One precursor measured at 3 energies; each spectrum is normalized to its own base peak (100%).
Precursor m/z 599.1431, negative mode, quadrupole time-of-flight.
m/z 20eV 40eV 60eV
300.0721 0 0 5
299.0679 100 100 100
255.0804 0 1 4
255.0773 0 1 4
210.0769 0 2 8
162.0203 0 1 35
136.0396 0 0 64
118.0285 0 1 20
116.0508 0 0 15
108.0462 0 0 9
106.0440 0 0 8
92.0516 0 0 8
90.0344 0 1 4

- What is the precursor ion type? [2M-H]-
- Determine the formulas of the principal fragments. 299.0679 C15H11N2O5-, 162.0203 C8H4NO3-, 136.0396 C7H6NO2-, 118.0285 C7H4NO-, 116.0508 C8H6N-
- Which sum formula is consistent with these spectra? C15H12N2O5
- Translate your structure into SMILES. Cc1cc(C(=O)Nc2cccc(C(=O)O)c2)ccc1[N+](=O)[O-]
